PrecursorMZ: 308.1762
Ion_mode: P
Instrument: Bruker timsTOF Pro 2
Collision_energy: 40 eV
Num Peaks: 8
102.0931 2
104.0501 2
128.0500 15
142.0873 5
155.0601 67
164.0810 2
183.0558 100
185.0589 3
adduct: [M+H-H2O]+
formula: C19H23N3O2
precursor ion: C19H22N3O+
fragments: 185.0589 C10H7N3O+; 183.0558 C11H7N2O+; 155.0601 C10H7N2+
smiles: CC1(C)CN(C(=O)c2cnc(-c3ccccc3)nc2)CC(C)(C)O1
